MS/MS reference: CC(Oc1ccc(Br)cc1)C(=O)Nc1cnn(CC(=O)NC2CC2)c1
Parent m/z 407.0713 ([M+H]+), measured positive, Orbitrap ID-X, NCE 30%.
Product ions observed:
- Abundant: 70.0650 [C4H8N+] 150.0661 [C7H8N3O+] 198.9753 [C8H8BrO+] 322.0185 [C13H13BrN3O2+]
- Less abundant: 58.0651 [C3H8N+] 122.0712 [C6H8N3+] 151.0739 [C7H9N3O+] 236.1267
